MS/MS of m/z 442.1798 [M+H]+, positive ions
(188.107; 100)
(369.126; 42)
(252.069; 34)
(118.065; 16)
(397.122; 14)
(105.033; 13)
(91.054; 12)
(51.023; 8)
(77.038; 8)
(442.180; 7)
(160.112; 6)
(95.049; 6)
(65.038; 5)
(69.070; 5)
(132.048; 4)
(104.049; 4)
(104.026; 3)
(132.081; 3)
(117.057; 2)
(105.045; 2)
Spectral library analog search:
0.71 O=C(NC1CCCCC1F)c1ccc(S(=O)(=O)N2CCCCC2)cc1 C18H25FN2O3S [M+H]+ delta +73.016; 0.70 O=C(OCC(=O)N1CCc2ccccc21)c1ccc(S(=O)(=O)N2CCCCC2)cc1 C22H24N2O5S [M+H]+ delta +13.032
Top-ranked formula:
C23H27N3O4S
Assign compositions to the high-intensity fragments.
369.126 C20H21N2O3S+, 252.069 C12H14NO3S+, 118.065 C8H8N+
Seeing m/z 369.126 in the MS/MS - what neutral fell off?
C3H7NO
Which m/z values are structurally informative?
105.033 = benzoyl, 91.054 = benzyl/tropylium, 77.038 = phenyl
Groups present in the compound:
amide, sulfonamide, benzene ring, piperidine
Enter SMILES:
CCNC(=O)C1Cc2ccccc2N1C(=O)c1ccc(S(=O)(=O)N2CCCCC2)cc1
Instrument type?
Orbitrap ID-X, MSn scans merged into one pseudo-MS2
Collision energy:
stepped or merged NCE 15/20/40/60
